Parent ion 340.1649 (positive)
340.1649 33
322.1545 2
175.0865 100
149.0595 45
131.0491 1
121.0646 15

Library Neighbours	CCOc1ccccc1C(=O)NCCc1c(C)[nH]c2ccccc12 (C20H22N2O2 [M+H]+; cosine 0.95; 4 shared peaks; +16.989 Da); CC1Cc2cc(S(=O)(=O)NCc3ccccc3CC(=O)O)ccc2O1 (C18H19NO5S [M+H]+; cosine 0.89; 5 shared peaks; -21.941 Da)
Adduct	[M+H]+
Candidate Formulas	C14H22ClN7O (+0.6 ppm), C9H19F2N9O3 (-0.8 ppm), C13H22N7O2P (+1.1 ppm), C19H21N3O3 (-2.0 ppm); 23 CHNOPSFCl formulas within 5 ppm
Formula	C19H21N3O3
Fragments	175.0865 C10H11N2O+, 149.0595 C9H9O2+, 121.0646 C8H9O+
Rdbe	11
Groups	amide, benzene ring, furan, imidazole
Smiles	CCOc1ccccc1C(=O)NCCc1nc(-c2ccco2)cn1C
Instrument	Orbitrap ID-X
Collision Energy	30% (normalized)
